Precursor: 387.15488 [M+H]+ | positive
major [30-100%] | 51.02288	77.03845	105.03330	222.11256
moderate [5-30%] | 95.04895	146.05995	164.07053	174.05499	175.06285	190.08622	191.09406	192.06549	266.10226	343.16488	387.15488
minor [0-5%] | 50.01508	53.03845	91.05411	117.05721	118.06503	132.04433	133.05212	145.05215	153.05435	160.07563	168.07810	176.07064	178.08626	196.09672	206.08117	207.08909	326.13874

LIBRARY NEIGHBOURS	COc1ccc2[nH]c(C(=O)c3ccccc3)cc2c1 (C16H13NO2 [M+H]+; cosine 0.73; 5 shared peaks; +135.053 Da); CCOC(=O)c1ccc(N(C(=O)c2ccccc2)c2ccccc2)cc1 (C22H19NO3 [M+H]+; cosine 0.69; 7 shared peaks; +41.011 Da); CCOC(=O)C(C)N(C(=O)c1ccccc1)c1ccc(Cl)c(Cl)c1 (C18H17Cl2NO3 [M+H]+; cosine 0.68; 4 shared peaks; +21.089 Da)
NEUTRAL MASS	386.1478
CANDIDATE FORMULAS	C20H22N2O6 (-0.5 ppm), C22H27O2PS (+1.7 ppm), C19H25F2O4P (+4.5 ppm); 56 CHNOPSFCl formulas within 5 ppm
FORMULA	C20H22N2O6
DIAGNOSTIC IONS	105.03330 = benzoyl; 77.03845 = phenyl
GROUPS	amide, methoxy, carbamate, benzene ring
SMILES	COc1cc(N2CC(CNC(=O)c3ccccc3)OC2=O)cc(OC)c1OC
INSTRUMENT	Orbitrap ID-X, MSn scans merged into one pseudo-MS2
COLLISION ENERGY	merged NCE 20/30/40/60
